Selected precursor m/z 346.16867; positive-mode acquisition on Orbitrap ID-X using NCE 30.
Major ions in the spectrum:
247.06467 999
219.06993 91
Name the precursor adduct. [M+H]+
Neutral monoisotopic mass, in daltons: 345.1623
Formula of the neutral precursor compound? C17H23N5OS
Fragmentation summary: 247.06467 C11H11N4OS+, 219.06993 C10H11N4S+
Candidate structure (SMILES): Cc1cc(C)n(-c2cc(SCC(=O)NC3CCCCC3)ncn2)n1
